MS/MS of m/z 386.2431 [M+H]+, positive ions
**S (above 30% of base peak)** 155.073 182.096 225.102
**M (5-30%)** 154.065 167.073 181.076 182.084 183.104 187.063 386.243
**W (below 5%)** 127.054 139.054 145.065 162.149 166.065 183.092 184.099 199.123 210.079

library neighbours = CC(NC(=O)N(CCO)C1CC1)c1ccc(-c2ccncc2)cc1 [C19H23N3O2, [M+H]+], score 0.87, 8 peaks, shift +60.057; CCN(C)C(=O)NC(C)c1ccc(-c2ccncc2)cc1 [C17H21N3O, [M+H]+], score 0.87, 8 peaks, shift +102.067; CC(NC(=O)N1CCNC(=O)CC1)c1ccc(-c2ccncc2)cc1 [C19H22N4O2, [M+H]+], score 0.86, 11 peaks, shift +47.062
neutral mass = 385.2365
formula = C22H31N3O3
fragments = 225.102 C14H13N2O+; 182.096 C13H12N+; 155.073 C11H9N+
smiles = CC(NC(=O)NC(CO)CC(O)C(C)(C)C)c1ccc(-c2ccncc2)cc1
name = 3-(1,4-dihydroxy-5,5-dimethylhexan-2-yl)-1-{1-[4-(pyridin-4-yl)phenyl]ethyl}urea
instrument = Orbitrap ID-X, MSn scans merged into one pseudo-MS2
collision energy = stepped or merged NCE 20/40/45/60
